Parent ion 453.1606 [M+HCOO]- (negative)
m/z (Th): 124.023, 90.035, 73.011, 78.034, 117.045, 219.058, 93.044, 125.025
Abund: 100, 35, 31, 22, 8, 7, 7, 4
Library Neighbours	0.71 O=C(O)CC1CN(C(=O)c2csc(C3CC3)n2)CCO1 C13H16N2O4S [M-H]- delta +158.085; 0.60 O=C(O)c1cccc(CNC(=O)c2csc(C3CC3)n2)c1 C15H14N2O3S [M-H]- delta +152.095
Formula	C22H24N4O2S
Fragments	219.058 C11H11N2OS-; 124.023 C6H6NS-; 117.045 C7H5N2-; 93.044 C5H5N2-; 78.034 C5H4N-
Smiles	C1CC1c1csc(CNC(=O)C2CCOC2c2cnn(Cc3ccccc3)c2)n1
Instrument	Bruker timsTOF Pro 2
Collision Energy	60 eV
Ccs	209.6
